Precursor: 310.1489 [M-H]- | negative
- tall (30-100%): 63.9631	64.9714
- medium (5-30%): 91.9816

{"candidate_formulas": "C16H25NO3S (+2.1 ppm), C12H24F2N3O2P (-4.0 ppm), C13H24ClF2N3O (-4.6 ppm), C8H22ClN9O2 (-7.5 ppm); 24 CHNOPSFCl formulas within 10 ppm", "formula": "C16H25NO3S", "fragments": "91.9816 CH2NO2S-; 64.9714 HO2S-; 63.9631 O2S-", "smiles": "O=S(=O)(Cc1ccccc1)NCC1(CCO)CCCCC1", "name": "N-{[1-(2-hydroxyethyl)cyclohexyl]methyl}-1-phenylmethanesulfonamide", "instrument": "Bruker timsTOF Pro 2", "collision_energy": "60 eV", "ccs": "174.3"}
